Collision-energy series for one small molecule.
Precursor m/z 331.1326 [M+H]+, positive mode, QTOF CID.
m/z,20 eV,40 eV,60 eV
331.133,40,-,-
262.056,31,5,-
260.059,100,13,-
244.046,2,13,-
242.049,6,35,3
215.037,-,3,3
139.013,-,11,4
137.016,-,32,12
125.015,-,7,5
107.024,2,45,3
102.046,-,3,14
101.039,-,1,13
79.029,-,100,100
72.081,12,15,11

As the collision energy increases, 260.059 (C13H11ClN3O+) gives way to 79.029 (C4H3N2+) as the dominant ion.
Which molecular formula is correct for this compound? C17H19ClN4O. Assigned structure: O=C(NCC(c1ccccc1Cl)N1CCCC1)c1cnccn1.
